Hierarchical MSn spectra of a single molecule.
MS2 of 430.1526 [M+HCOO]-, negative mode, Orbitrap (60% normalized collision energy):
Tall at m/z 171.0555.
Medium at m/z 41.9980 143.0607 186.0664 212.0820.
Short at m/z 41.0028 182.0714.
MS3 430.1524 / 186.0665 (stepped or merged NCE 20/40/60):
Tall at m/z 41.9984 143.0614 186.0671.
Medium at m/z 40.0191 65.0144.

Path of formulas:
C23H20N5O4-, minus C13H12N2O3 gives C10H8N3O-
Question: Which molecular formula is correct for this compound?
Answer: C22H19N5O2
Question: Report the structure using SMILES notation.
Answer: C(=O)(NCCn1nc(-c2ccccc2)ccc1=O)c1cc(-c2ccccc2)n[nH]1
